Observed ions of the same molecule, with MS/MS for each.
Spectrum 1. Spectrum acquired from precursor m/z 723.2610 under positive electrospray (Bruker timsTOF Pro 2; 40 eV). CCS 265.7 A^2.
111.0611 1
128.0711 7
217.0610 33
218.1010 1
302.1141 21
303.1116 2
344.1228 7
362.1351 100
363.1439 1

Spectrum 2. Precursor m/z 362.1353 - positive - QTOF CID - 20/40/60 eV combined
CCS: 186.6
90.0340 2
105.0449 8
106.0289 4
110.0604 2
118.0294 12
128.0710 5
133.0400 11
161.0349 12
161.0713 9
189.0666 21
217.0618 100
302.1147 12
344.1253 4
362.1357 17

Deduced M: 361.1269 from 723.2610 as [2M+H]+, 361.1280 from 362.1353 as [M+H]+.
Q: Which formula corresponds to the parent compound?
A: C17H19N3O6
Q: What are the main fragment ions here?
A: from the [2M+H]+ precursor, 362.1351 C17H20N3O6+, 344.1228 C17H18N3O5+, 302.1141 C15H16N3O4+, 217.0610 C11H9N2O3+, 128.0711 C6H10NO2+
Q: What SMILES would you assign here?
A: CCn1c(=O)[nH]c2cc(C(=O)N3CCOC(CC(=O)O)C3)ccc2c1=O
